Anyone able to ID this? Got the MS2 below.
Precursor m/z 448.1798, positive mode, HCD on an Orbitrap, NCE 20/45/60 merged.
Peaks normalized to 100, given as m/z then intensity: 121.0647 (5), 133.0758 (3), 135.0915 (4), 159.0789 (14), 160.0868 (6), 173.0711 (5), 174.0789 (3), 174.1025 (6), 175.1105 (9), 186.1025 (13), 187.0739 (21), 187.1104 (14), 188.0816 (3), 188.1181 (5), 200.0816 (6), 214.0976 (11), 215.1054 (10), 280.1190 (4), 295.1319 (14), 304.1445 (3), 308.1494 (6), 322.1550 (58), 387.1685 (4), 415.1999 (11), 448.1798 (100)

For [M+H]+ the neutral molecule weighs 448.1798 - 1.0073 = 447.1725.
Formula: C24H25N5O2S, -0.8 ppm, RDBE 15 (one of 91 candidates at 5 ppm).
Given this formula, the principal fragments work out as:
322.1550 C19H20N3O2+, loss of C5H6N2S
295.1319 C17H17N3O2+, loss of C7H9N2S
214.0976 C12H12N3O+, loss of C12H14N2OS
187.1104 C11H13N3+, loss of C13H13N2O2S
187.0739 C10H9N3O+, loss of C14H17N2OS
186.1025 C11H12N3+, loss of C13H14N2O2S
159.0789 C9H9N3+, loss of C15H17N2O2S
Fragment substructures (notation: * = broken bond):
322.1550 *Cc1nc2cc(NC(=O)COc3cccc(C)c3)ccc2n1CC
214.0976 *CC(=O)Nc1ccc2c(c1)nc(C*)n2CC
187.0739 *C(=O)Nc1ccc2c(c1)nc(*)n2CC
159.0789 *Nc1ccc2c(c1)nc(*)n2CC
Compound: N-(1-ethyl-2-{[(4-methyl-2-pyrimidinyl)sulfanyl]methyl}-1H-benzimidazol-5-yl)-2-(3-methylphenoxy)acetamide. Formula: C24H25N5O2S. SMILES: CCn1c(CSc2nccc(C)n2)nc2cc(NC(=O)COc3cccc(C)c3)ccc21.
